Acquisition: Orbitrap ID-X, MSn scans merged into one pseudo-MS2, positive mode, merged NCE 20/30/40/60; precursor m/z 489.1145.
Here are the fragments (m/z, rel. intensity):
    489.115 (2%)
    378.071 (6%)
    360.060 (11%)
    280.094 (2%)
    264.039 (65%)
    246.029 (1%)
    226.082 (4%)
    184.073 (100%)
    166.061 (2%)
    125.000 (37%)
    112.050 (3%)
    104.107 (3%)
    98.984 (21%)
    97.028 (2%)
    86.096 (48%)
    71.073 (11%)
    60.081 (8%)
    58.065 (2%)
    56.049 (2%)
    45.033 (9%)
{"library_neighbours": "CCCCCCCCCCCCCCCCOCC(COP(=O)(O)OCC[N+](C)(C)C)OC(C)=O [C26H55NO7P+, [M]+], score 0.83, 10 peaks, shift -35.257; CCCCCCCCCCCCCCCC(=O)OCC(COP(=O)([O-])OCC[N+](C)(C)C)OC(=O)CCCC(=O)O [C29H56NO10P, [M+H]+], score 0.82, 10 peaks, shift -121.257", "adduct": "[M]+", "formula": "C14H27N4O11P2+", "precursor_ion": "C14H27N4O11P2+", "class": "Nucleosides, nucleotides, and analogues > Pyrimidine nucleotides > Pyrimidine ribonucleotides", "smiles": "C[N+](C)(C)CCOP(=O)(O)OP(=O)(O)OCC1OC(n2ccc(N)nc2=O)C(O)C1O", "name": "CDP-choline", "reported_from": "Homo sapiens, Caenorhabditis elegans"}
